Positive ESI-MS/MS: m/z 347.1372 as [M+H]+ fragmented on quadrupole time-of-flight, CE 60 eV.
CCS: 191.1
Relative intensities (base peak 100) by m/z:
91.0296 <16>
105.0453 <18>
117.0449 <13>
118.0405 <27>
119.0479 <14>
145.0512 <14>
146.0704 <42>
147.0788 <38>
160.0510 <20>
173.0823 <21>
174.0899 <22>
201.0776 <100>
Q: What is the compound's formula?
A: C17H14N8O
Q: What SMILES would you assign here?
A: Cn1cnnc1-c1cccc(NC(=O)c2ccnc(-n3cncn3)c2)c1
